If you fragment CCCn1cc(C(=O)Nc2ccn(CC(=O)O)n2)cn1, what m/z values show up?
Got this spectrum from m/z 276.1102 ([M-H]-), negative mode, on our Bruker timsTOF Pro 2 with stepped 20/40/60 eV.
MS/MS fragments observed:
W (below 5%): 190.074 [C8H8N5O-] | M (5-30%): 109.077 [C6H9N2-] 232.120 [C11H14N5O-] 276.110 [C12H14N5O3-] | S (above 30% of base peak): 152.083 [C7H10N3O-]
